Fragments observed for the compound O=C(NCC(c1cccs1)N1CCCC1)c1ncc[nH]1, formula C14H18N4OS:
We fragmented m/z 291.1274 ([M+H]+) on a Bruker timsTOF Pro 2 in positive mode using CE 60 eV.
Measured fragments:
148.022 (I=0.12)(C8H6NS+) 134.007 (I=0.37)(C7H4NS+) 126.038 (I=1.00)(C6H8NS+) 125.030 (I=0.08)(C6H7NS+) 109.011 (I=0.35)(C6H5S+) 99.027 (I=0.84)(C5H7S+) 97.011 (I=0.90)(C5H5S+) 95.024 (I=0.73)(C4H3N2O+) 93.058 (I=0.71)(C6H7N+) 92.050 (I=0.07)(C6H6N+) 82.066 (I=0.11)(C5H8N+) 80.050 (I=0.11)(C5H6N+)
